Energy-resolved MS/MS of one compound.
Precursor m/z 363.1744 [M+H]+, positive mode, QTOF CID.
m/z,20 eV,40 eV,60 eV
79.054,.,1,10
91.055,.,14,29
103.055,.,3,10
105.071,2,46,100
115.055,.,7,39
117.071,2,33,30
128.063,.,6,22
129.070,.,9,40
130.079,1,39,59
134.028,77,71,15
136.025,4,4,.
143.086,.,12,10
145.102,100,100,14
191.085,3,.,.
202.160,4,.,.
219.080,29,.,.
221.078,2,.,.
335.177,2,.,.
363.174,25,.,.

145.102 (C11H13+) dominates at low energy and 105.071 (C8H9+) at high energy.
Question: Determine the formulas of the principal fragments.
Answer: 219.080 C8H15N2O3S+; 145.102 C11H13+; 143.086 C11H11+; 134.028 C4H8NO2S+; 130.079 C10H10+; 129.070 C10H9+; 128.063 C10H8+; 117.071 C9H9+
Question: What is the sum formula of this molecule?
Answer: C19H26N2O3S
Question: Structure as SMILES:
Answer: Cc1ccccc1C1CC(N(C(=O)CN2CCCS2(=O)=O)C2CC2)C1
